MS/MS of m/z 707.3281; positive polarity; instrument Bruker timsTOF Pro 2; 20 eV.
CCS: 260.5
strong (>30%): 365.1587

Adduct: [2M+Na]+
Neutral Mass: 342.1692
Formula: C18H22N4O3
Precursor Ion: C36H44N8NaO6+
